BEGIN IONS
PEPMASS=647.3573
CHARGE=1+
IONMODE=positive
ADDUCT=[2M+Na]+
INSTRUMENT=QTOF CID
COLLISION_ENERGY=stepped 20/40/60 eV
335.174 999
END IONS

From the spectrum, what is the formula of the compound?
C19H24N2O2
Note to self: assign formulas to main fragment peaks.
335.174 C19H24N2NaO2+
